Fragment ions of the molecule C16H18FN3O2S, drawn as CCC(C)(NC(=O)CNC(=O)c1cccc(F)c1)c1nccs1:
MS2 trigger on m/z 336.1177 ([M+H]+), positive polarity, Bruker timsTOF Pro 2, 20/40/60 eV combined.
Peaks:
strong (>30%): 140.0541
medium (5-30%): 98.0070 123.0251 [C7H4FO+] 125.0303 336.1189 [C16H19FN3O2S+] 99.0147
weak (<5%): 180.0462 [C9H7FNO2+] 112.0225 124.0235 95.0301 [C6H4F+]
